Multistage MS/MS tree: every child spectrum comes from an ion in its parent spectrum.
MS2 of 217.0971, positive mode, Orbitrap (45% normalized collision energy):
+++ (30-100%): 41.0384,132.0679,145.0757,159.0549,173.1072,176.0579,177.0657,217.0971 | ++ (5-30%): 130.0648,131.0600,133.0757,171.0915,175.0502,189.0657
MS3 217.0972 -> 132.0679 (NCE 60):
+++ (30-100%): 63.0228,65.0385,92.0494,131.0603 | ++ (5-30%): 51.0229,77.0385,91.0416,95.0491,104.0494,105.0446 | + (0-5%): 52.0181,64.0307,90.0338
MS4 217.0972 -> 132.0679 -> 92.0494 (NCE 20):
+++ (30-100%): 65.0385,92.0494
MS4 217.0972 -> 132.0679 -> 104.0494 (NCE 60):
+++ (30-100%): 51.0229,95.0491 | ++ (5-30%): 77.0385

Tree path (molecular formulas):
C12H13N2O2+ -(C4H5O2)-> C8H8N2+ -(C2H2N)-> C6H6N+
C12H13N2O2+ -(C4H5O2)-> C8H8N2+ -(CH2N)-> C7H6N+
Adduct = [M+H]+
Formula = C12H12N2O2
Smiles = Cc1nc2cc(C(=O)O)ccc2n1C1CC1
